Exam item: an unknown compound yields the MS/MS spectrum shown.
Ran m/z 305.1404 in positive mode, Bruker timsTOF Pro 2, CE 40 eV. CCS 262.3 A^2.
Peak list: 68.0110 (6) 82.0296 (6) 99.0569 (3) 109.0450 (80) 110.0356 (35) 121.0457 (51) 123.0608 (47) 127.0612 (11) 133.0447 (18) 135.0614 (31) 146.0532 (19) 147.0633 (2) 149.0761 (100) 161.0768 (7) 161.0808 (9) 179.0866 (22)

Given [M+H]+, one obtains M = 305.1404 - 1.0073 = 304.1331 Da.
Mass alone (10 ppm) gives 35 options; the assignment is C15H17FN4O2, error -1.4 ppm, RDBE 9.
Main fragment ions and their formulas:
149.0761 C10H10F+, loss of C5H8N4O2
135.0614 C9H8F+, loss of C6H10N4O2
123.0608 C8H8F+, loss of C7H10N4O2
121.0457 C8H6F+, loss of C7H12N4O2
109.0450 C7H6F+, loss of C8H12N4O2; fluorobenzyl
It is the C15H17FN4O2 compound drawn as c1(C2(NC(=O)c3cn(C)nn3)CCOCC2)ccc(F)cc1.
